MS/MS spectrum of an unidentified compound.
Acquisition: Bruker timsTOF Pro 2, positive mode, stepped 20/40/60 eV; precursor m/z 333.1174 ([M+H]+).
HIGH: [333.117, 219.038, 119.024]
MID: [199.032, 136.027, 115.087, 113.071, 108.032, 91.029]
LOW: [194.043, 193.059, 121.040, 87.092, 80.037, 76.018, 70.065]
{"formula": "C13H15F3N4O3", "smiles": "CC1C(=O)NCCN1C(=O)Nc1ccnc(OCC(F)(F)F)c1"}
